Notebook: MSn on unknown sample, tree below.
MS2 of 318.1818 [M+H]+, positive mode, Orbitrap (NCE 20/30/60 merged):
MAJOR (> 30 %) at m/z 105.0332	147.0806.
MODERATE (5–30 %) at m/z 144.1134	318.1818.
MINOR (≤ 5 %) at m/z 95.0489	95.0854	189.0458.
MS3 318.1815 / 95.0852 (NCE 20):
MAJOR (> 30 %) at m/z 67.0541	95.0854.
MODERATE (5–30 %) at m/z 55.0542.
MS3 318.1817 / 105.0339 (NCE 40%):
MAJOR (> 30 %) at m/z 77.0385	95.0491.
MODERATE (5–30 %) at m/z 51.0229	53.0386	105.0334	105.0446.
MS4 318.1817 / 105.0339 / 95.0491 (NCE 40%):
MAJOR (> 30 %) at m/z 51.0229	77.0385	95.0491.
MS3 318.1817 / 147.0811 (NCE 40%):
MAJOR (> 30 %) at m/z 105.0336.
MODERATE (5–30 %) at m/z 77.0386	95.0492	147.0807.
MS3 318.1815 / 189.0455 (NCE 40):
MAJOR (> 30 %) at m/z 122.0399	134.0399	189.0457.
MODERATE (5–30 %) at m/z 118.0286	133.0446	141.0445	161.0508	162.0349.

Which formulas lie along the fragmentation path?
C17H24N3O3+, minus C10H19N3O2 gives C7H5O+
C17H24N3O3+, minus C7H13N3O2 gives C10H11O+
{"formula": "C17H23N3O3", "smiles": "C1CN(C(=O)C2(c3ccccc3)CCCO2)CCN1CC(N)=O"}
